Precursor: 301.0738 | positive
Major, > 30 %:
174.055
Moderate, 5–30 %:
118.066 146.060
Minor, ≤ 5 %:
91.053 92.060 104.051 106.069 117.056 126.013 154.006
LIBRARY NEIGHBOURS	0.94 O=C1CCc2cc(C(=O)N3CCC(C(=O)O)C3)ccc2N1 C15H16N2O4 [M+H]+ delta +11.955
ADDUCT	[M+H]+
CANDIDATE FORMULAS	C16H13ClN2O2 (-0.1 ppm), C10H14F2O8 (+2.8 ppm), C10H13F4N2O2P (+4.8 ppm), C8H11F3N4O5 (-5.4 ppm), C17H16OS2 (+7.6 ppm); 54 CHNOPSFCl formulas within 10 ppm
FORMULA	C16H13ClN2O2
SMILES	O=C1CCc2cc(C(=O)Nc3ccc(Cl)cc3)ccc2N1
INSTRUMENT	Bruker timsTOF Pro 2
COLLISION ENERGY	40 eV
CCS	174.7
